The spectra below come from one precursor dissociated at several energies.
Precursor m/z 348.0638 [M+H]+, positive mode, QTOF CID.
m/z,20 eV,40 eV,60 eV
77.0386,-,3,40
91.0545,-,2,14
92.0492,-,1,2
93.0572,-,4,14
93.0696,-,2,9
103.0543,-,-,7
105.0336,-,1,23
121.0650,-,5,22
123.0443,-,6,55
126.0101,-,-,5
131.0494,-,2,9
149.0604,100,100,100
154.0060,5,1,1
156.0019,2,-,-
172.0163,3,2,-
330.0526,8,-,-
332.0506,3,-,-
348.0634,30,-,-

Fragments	149.0604 C9H9O2+, 123.0443 C7H7O2+, 121.0650 C8H9O+, 105.0336 C7H5O+, 93.0572 C6H7N+, 91.0545 C7H7+, 77.0386 C6H5+
Formula	C17H14ClNO5
Smiles	O=C(Cc1ccc2c(c1)OCCO2)Nc1cc(Cl)cc(C(=O)O)c1
